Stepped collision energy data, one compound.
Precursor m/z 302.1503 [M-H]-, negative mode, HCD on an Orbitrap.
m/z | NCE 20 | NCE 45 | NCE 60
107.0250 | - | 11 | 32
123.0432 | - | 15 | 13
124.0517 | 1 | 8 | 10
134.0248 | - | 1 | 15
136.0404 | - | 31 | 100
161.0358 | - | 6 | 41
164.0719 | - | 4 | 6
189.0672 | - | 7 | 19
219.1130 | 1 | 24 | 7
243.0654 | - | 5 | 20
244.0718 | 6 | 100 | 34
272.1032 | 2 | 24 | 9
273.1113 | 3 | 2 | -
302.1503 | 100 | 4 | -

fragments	272.1032 C14H14N3O3-; 244.0718 C12H10N3O3-; 243.0654 C12H9N3O3-; 124.0517 C5H6N3O-; 123.0432 C5H5N3O-; 107.0250 C5H3N2O-
formula	C16H21N3O3
smiles	CCOc1cc(CNc2nc(=O)cc(C)[nH]2)ccc1OCC
